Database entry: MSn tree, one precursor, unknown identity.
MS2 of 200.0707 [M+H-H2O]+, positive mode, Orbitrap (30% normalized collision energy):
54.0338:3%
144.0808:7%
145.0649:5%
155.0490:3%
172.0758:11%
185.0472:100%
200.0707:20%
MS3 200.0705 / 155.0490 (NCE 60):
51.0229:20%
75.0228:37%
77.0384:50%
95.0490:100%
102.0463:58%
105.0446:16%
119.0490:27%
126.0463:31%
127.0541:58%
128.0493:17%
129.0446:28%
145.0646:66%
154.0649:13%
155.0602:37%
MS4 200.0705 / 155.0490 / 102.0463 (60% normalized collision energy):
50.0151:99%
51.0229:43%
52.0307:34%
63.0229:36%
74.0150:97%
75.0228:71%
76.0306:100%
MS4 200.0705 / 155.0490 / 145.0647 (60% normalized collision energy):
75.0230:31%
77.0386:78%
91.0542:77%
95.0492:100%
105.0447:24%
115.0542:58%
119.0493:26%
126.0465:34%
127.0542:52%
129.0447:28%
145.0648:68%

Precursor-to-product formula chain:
C12H10NO2+, minus CH3NO gives C11H7O+
{"formula": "C12H11NO3", "smiles": "c1ccc(-c2c[nH]cc2C(=O)O)c(OC)c1"}
